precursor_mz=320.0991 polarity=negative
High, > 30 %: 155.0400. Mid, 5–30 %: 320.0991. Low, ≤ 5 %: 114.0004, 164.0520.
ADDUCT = [M-H]-
CANDIDATE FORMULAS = C10H19ClF3N3O3 (-1.0 ppm), C14H16FN5OS (+1.3 ppm), C9H22F2N3O3PS (-7.4 ppm); 51 CHNOPSFCl formulas within 10 ppm
FORMULA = C14H16FN5OS
FRAGMENTS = 155.0400 C5H7N4S-
GROUPS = amide; thioether; benzene ring; aryl fluoride
SMILES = Nc1nnc(SCCC(=O)Nc2cccc(F)c2)n1C1CC1
INSTRUMENT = Bruker timsTOF Pro 2
COLLISION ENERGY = 20 eV
CCS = 172.6
